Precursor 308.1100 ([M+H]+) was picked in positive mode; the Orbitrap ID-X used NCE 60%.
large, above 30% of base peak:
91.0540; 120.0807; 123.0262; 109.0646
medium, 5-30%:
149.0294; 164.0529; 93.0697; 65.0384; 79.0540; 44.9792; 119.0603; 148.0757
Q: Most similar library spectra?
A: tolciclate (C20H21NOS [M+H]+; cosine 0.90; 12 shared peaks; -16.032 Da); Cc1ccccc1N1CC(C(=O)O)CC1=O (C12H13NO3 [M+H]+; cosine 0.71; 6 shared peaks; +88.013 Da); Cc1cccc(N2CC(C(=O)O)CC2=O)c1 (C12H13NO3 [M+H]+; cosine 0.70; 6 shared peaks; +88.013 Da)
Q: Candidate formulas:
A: C11H21N3O3S2 (+0.9 ppm), C19H17NOS (-1.2 ppm), C7H17F3N5O3P (+2.0 ppm); 18 CHNOPSFCl formulas within 5 ppm
Q: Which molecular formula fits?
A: C19H17NOS
Q: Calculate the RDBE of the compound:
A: 12
Q: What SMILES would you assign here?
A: Cc1cccc(N(C)C(=S)Oc2ccc3ccccc3c2)c1
Q: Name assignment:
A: tolnaftate
